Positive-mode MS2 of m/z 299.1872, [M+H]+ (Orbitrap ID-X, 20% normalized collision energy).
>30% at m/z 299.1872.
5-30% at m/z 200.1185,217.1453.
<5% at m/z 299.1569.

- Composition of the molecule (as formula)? C17H22N4O
- What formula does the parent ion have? C17H23N4O+
- Note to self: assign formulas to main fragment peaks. 217.1453 C12H17N4+; 200.1185 C12H14N3+
- Predicted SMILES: c1ccc2nc(N3CCC(NC(=O)C4CCC4)CC3)[nH]c2c1
